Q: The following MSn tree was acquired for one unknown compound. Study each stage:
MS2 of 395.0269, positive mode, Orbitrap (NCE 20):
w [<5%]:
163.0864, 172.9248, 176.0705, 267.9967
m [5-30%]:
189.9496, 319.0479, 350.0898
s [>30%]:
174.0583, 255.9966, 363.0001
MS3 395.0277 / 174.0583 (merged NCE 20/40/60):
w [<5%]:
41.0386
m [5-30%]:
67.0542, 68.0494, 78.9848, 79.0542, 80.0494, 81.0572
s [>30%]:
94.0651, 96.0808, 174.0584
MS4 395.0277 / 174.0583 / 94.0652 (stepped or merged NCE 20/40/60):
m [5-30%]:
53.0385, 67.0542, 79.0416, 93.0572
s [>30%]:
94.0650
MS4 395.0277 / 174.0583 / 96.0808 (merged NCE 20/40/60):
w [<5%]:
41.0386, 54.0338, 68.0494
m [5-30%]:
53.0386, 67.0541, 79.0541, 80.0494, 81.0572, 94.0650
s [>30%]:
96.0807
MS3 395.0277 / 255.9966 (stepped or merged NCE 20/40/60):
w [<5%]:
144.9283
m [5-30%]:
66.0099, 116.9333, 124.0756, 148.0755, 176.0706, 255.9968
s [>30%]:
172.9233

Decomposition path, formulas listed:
C13H20BrN2O5S+, minus C6H8BrNO3 gives C7H12NO2S+, minus CH4O2S gives C6H8N+
C13H20BrN2O5S+, minus C6H8BrNO3 gives C7H12NO2S+, minus CH2O2S gives C6H10N+
C13H20BrN2O5S+, minus C3H9NO3S gives C10H11BrNO2+
Adduct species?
[M+H]+
Which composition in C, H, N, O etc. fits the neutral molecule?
C13H19BrN2O5S
Elucidated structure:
COC1(CNC(=O)c2ccc(Br)o2)CCN(S(C)(=O)=O)CC1
